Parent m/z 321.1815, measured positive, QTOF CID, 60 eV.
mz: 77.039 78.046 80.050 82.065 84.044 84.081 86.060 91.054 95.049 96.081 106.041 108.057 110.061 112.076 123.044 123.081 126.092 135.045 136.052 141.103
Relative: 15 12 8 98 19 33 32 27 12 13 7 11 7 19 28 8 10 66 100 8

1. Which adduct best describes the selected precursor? [M+H]+
2. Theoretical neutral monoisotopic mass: 320.1736
3. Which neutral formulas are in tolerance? C14H25FN2O5 (-1.6 ppm), C17H24N2O4 (+1.9 ppm), C16H27F2O2P (+8.0 ppm); 26 CHNOPSFCl formulas within 10 ppm
4. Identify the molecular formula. C17H24N2O4
5. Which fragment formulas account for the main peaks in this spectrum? 136.052 C8H8O2+, 135.045 C8H7O2+, 86.060 C4H8NO+, 84.081 C5H10N+, 82.065 C5H8N+
6. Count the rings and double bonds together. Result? 7
7. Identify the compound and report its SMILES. CNC(=O)C1CCN(C(=O)COc2ccc(C)cc2OC)CC1
